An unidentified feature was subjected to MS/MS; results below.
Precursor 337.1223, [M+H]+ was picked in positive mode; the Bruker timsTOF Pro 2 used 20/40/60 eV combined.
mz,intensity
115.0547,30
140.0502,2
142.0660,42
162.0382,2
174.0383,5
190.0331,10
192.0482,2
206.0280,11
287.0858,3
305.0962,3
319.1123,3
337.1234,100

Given [M+H]+, one obtains M = 337.1223 - 1.0073 = 336.1150 Da.
78 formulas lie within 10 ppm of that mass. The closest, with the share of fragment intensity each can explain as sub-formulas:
C15H18FN4O2P -0.3 ppm, 83%
C14H14F2N6O2 +1.2 ppm, 81%
C16H20N2O4S +1.9 ppm, 100%
Annotation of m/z 162.0382 as C9H8NS+ requires C16H20N2O4S; C15H18FN4O2P cannot supply it.
C16H20N2O4S (+1.9 ppm, RDBE 8) gives the best fit to the product ions.
Observed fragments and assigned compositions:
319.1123 C16H19N2O3S+, loss of water (H2O)
206.0280 C10H8NO2S+, loss of C6H13NO2
190.0331 C10H8NOS+, loss of C6H13NO3
142.0660 C10H8N+, loss of C6H13NO4S
Explained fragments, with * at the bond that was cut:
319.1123 *CC1CC(OC)CN1S(=O)(=O)c1cccc2cc(C)cnc12
206.0280 *S(=O)(=O)c1cccc2cc(C)cnc12
142.0660 *c1cccc2cc(C)cnc12
Identification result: [(2S,4S)-4-methoxy-1-[(3-methylquinolin-8-yl)sulfonyl]pyrrolidin-2-yl]methanol (C16H20N2O4S) with SMILES COC1CC(CO)N(S(=O)(=O)c2cccc3cc(C)cnc23)C1.
